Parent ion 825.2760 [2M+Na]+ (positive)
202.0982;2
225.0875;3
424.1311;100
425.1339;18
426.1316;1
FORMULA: C20H23N3O4S
SMILES: CCOc1ccc(S(=O)(=O)Nc2c(C)n(C)n(-c3ccccc3)c2=O)cc1C
INSTRUMENT: Bruker timsTOF Pro 2
COLLISION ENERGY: 40 eV
CCS: 290.5
